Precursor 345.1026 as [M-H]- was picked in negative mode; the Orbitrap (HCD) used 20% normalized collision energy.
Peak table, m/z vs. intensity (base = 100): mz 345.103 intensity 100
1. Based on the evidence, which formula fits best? C16H18N4O3S
2. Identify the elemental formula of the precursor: C16H17N4O3S-
